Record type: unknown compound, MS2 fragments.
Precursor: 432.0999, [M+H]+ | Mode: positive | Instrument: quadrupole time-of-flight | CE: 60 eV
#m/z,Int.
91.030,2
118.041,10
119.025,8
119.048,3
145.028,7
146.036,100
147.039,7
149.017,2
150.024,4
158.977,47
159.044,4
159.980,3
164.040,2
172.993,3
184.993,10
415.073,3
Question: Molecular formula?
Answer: C20H19Cl2N5O2
Question: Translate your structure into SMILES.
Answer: NC(=O)c1cnn2c(C(=O)N3CCC(Cc4cc(Cl)ccc4Cl)CC3)ccnc12
Question: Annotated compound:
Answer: 7-{4-[(2,5-dichlorophenyl)methyl]piperidine-1-carbonyl}pyrazolo[1,5-a]pyrimidine-3-carboxamide
